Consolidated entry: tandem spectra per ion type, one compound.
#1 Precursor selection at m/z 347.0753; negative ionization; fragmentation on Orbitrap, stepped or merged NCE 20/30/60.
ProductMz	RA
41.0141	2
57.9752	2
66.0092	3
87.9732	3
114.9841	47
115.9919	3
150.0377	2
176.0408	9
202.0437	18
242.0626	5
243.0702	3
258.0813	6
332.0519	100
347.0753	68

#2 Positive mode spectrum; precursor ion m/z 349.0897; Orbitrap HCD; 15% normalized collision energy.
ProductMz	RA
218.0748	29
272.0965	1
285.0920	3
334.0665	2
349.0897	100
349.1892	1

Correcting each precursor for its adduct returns 348.0826 from 347.0753 as [M-H]-, 348.0824 from 349.0897 as [M+H]+.
- Suggest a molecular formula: C14H16N6OS2
- Fragmentation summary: from the [M-H]- precursor, 332.0519 C13H12N6OS2-; 202.0437 C10H8N3S-; 176.0408 C9H8N2S-; 115.9919 C2H2N3OS-; 114.9841 C2HN3OS-
- Top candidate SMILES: C[S+]([O-])c1nncn1Cc1nc(N)c2c3c(sc2n1)CCCC3
